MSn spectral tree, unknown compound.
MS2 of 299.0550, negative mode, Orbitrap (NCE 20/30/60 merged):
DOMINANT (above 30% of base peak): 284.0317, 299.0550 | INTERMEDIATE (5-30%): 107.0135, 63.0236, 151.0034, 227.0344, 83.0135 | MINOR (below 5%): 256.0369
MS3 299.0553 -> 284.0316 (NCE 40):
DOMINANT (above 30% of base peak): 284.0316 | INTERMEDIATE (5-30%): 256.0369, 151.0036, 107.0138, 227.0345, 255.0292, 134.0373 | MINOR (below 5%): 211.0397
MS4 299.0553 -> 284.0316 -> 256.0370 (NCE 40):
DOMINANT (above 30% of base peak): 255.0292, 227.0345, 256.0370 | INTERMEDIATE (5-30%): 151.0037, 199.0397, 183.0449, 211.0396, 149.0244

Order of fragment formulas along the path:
C16H11O6- -(CH3)-> C15H8O6- -(CO)-> C14H8O5-
Q: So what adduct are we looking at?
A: [M-H]-
Q: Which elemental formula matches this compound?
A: C16H12O6
Q: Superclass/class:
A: Flavonoids / O-methylated flavonoids
Q: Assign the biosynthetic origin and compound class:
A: Shikimates and Phenylpropanoids / Flavonoids / Flavones
Q: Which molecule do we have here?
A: Diosmetin
Q: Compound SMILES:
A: COc1ccc(-c2cc(=O)c3c(O)cc(O)cc3o2)cc1O
Q: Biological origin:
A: Salvia nutans, Salvia candidissima, Origanum vulgare, Mentha spicata, among others
